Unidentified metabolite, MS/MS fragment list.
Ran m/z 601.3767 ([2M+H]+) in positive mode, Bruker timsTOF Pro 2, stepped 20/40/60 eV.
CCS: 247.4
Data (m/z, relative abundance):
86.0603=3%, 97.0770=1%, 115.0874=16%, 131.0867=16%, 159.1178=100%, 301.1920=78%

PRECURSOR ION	C36H49N4O4+
FORMULA	C18H24N2O2
SMILES	Cc1cc(C)cc(C2(C(=O)N3CCNC(=O)CC3)CCC2)c1
